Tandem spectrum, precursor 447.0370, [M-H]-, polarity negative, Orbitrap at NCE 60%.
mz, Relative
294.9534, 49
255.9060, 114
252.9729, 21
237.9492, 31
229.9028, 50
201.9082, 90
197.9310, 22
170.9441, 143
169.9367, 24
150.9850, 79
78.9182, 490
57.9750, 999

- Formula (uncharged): C20H21BrN2O3S
- Peak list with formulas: 294.9534 C11H8BrN2OS-, 255.9060 C8H3BrNO2S-, 170.9441 C6H4BrO-, 78.9182 Br-, 57.9750 CNS-
- what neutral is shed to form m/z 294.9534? C9H12O2
- Identify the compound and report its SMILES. c1(OCCc2ccccc2)ccc(C(=O)NC(=S)N2CCOCC2)cc1Br
